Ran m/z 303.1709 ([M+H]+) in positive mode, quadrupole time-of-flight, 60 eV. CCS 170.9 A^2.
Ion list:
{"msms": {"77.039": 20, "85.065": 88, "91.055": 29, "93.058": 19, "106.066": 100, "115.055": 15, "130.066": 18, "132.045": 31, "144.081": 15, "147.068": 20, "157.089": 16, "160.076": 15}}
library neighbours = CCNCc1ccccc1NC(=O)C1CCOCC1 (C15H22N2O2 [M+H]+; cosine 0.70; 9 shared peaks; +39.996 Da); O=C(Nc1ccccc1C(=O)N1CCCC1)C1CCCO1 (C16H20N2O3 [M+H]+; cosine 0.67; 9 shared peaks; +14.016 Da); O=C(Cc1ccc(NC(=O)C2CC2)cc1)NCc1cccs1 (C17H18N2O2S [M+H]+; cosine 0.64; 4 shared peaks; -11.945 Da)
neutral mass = 302.1630
candidate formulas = C10H22N8OS (-0.3 ppm), C17H22N2O3 (+1.9 ppm), C15H24F2N2S (+2.6 ppm); 20 CHNOPSFCl formulas within 10 ppm
formula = C17H22N2O3
diagnostic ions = 91.055 = benzyl/tropylium, 77.039 = phenyl
groups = amide, lactam, benzene ring
smiles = CC1(C(=O)Nc2cccc(CN3CCCC3=O)c2)CCCO1
name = 2-methyl-N-{3-[(2-oxopyrrolidin-1-yl)methyl]phenyl}oxolane-2-carboxamide
